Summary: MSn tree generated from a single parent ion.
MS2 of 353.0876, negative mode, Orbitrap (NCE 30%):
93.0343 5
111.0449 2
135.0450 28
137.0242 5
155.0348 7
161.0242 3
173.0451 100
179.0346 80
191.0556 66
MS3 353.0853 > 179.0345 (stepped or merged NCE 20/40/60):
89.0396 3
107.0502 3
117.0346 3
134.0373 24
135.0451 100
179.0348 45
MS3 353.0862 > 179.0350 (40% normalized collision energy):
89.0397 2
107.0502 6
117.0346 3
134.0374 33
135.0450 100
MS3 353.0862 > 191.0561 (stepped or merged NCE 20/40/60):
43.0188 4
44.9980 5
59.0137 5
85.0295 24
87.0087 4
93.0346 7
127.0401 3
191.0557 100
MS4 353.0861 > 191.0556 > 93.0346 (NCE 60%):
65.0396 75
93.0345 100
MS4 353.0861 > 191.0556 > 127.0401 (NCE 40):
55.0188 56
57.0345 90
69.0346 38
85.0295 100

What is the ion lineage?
C16H17O9- -(C7H10O5)-> C9H7O4-
C16H17O9- -(C7H10O5)-> C9H7O4-
C16H17O9- -(C9H6O3)-> C7H11O6- -(CH6O5)-> C6H5O-
C16H17O9- -(C9H6O3)-> C7H11O6- -(CH4O3)-> C6H7O3-
adduct: [M-H]-
formula: C16H18O9
np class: Shikimates and Phenylpropanoids / Phenylpropanoids (C6-C3)
smiles: c1(C=CC(=O)OC2C(O)CC(O)(C(=O)O)CC2O)ccc(O)c(O)c1
reported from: Prunus domestica, Morus alba, Cynara cardunculus, Coffea canephora, among others
